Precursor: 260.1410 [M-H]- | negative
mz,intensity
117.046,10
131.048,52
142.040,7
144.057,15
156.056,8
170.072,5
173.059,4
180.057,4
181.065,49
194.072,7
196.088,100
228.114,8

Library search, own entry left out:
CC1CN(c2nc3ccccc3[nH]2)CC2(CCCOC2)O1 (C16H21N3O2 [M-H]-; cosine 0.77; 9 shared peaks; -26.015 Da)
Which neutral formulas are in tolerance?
C14H19N3O2 (+2.1 ppm), C12H24NO3P (-4.2 ppm), C9H20ClN7 (+5.4 ppm), C9H19F4N3O (+7.1 ppm), C7H16FN9O (+8.0 ppm); 8 CHNOPSFCl formulas within 10 ppm
Assigned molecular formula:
C14H19N3O2
Formula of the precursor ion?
C14H18N3O2-
Note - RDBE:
7
Molecular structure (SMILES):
COCC1CC(OC)CN1c1nc2ccccc2[nH]1
Instrument:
Bruker timsTOF Pro 2
Energy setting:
40 eV
Collision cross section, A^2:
164.3
